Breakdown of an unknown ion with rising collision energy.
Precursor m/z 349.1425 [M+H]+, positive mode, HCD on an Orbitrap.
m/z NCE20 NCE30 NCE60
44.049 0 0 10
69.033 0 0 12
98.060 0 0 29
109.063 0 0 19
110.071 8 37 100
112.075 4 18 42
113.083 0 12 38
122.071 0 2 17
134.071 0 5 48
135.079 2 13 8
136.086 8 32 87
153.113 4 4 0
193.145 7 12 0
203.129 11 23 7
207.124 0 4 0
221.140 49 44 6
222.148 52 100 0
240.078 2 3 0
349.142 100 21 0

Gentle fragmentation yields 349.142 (C17H22ClN4O2+) as the main ion, while stronger fragmentation makes 110.071 (C5H8N3+) the main ion.
{"fragments": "222.148 C11H18N4O+; 221.140 C11H17N4O+; 203.129 C11H15N4+; 193.145 C10H17N4+; 136.086 C7H10N3+; 135.079 C7H9N3+; 134.071 C7H8N3+; 122.071 C6H8N3+", "formula": "C17H21ClN4O2", "smiles": "Cc1ccc(NCCNC(=O)C(C)(C)Oc2ccc(Cl)cc2)nn1"}
